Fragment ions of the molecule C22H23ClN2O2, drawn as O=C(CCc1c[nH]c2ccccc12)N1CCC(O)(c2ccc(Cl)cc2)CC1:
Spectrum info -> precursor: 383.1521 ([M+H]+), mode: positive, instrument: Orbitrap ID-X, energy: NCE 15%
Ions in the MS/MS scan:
130.0654 (47, C9H8N+), 172.0757 (115, C11H10NO+), 177.0466 (246, C11H10Cl+), 194.0729 (126, C11H13ClN+), 201.1021 (456, C12H13N2O+), 213.1021 (288, C13H13N2O+), 365.1409 (999, C22H22ClN2O+), 383.1517 (115, C22H24ClN2O2+)
